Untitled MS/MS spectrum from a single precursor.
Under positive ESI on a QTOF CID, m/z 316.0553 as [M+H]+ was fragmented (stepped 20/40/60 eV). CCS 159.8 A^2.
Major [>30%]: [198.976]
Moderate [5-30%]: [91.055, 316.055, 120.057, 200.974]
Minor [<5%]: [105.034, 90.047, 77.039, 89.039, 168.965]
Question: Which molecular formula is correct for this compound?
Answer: C13H18BrNO3
Question: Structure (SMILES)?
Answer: COc1ccc(CN2CC(O)CC2CO)c(Br)c1
